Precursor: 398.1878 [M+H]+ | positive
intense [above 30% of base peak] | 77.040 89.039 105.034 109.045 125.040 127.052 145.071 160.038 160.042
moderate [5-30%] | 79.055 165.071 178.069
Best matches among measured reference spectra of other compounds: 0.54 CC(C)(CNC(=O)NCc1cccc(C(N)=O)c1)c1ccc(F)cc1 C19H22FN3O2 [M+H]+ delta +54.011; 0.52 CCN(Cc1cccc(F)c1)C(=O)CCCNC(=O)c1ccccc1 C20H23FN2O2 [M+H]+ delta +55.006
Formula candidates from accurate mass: C22H24FN3O3 (+0.9 ppm), C19H25F2N3O4 (-2.0 ppm), C27H24FNO (-9.2 ppm); 88 CHNOPSFCl formulas within 10 ppm
What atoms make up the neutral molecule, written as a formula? C22H24FN3O3
Note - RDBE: 12
Connectivity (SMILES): O=C(NCc1cccc(C(=O)NC2CC2)c1)NC1CCCOc2c(F)cccc21
Which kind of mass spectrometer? Bruker timsTOF Pro 2
Which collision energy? 60 eV
CCS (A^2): 195.7
